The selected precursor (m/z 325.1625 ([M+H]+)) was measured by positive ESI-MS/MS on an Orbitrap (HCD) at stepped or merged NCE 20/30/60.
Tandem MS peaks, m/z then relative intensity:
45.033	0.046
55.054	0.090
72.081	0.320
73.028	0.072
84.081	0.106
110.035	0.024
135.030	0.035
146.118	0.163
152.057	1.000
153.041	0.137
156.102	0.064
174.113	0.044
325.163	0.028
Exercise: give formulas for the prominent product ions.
156.102 C8H14NO2+; 152.057 C5H6N5O+; 146.118 C7H16NO2+; 84.081 C5H10N+; 73.028 C3H5O2+; 72.081 C4H10N+; 55.054 C4H7+; 45.033 C2H5O+
Give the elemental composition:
C13H20N6O4
Any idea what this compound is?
Valacyclovir
Compound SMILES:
CC(C)C(N)C(=O)OCCOCn1cnc2c(=O)nc(N)[nH]c21
